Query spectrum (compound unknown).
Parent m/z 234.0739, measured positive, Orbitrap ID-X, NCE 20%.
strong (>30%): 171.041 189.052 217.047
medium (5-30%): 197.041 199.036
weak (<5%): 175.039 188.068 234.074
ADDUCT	[M+H]+
NEUTRAL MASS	233.0664
PRECURSOR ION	C10H11F3NO2+
FRAGMENTS	217.047 C10H8F3O2+; 199.036 C10H6F3O+; 197.041 C10H7F2O2+; 189.052 C9H8F3O+; 188.068 C9H9F3N+; 171.041 C9H6F3+
NEUTRAL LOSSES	H3N (ammonia) to 217.047; CH2O2 (formic acid (or H2O + CO)) to 188.068
FORMULA	C10H10F3NO2
RDBE	5
GROUPS	carboxylic acid, primary amine, benzene ring, trifluoromethyl
SMILES	CC(N)(C(=O)O)c1cccc(C(F)(F)F)c1
